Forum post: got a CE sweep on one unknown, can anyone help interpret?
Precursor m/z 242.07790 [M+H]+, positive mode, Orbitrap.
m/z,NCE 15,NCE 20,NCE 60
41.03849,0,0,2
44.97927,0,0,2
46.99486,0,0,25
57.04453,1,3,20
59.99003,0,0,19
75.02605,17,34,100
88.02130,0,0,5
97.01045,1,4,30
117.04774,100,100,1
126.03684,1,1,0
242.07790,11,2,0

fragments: 117.04774 C4H9N2S+; 97.01045 C5H5S+; 59.99003 CH2NS+; 57.04453 C2H5N2+; 46.99486 CH3S+
formula: C10H15N3S2
smiles: CCSC1=NCN(Cc2cccs2)CN1
